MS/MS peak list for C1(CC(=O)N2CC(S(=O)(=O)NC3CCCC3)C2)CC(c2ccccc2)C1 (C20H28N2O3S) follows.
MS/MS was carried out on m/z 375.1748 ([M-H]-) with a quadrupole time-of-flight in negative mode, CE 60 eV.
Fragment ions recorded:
148.0439/100 C5H10NO2S-,
63.9635/64 O2S-,
64.9712/40 HO2S-,
203.0859/37 C8H15N2O2S-,
174.0587/16 C7H12NO2S-,
81.0234/16 C4H3NO-,
108.0820/7 C7H10N-,
135.0233/5 C3H7N2O2S-,
92.0519/5 C6H6N-,
147.0329/5,
106.0663/5 C7H8N-,
168.0842/4,
147.0367/4 C5H9NO2S-,
80.0503/3 C5H6N-,
110.0957/3,
109.0765/2,
171.0818/2 C12H11O-,
146.0278/2 C5H8NO2S-,
122.0506/2 C3H10N2OS-
CCS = 198.6
